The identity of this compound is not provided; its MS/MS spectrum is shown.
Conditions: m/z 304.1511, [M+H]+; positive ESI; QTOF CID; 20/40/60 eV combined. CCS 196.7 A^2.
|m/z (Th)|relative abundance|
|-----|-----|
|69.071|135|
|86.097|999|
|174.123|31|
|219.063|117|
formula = C13H17N7O2
groups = secondary amine
smiles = CC(C)(C)C(NCc1ccon1)c1nc(-c2nnc[nH]2)no1
name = {2,2-dimethyl-1-[3-(4H-1,2,4-triazol-3-yl)-1,2,4-oxadiazol-5-yl]propyl}[(1,2-oxazol-3-yl)methyl]amine
